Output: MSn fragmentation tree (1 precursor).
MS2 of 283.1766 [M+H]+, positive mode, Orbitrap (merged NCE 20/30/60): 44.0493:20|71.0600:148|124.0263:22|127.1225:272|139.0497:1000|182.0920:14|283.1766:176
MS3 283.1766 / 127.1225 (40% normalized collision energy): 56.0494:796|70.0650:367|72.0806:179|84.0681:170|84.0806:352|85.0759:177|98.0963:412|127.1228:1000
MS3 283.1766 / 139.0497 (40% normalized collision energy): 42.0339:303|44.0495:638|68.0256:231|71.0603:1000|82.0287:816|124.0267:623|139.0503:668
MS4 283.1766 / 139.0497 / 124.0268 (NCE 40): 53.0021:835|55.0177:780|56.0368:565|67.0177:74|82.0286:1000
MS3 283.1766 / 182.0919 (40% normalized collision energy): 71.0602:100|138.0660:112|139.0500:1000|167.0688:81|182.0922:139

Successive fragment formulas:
C13H23N4O3+, minus C6H8N2O3 gives C7H15N2+
C13H23N4O3+, minus C7H16N2O gives C6H7N2O2+, minus CH3 gives C5H4N2O2+
C13H23N4O3+, minus C5H11NO gives C8H12N3O2+
Formula	C13H22N4O3
Smiles	COc1nn(C)cc1C(=O)N1CCN(CC(C)O)CC1
